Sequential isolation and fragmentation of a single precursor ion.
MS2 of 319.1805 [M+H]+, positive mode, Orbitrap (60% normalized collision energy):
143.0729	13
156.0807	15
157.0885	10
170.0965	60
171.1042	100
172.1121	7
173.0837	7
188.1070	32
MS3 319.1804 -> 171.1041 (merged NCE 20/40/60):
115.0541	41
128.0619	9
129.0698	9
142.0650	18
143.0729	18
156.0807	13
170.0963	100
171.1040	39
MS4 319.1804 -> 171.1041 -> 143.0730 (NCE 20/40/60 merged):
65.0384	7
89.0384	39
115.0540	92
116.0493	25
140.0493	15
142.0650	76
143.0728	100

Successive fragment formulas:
C21H23N2O+ -(C9H10NO)-> C12H13N+ -(C2H4)-> C10H9N+
Formula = C21H22N2O
Smiles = CCc1nc2ccccc2c(C(=O)Nc2c(C)cccc2C)c1C
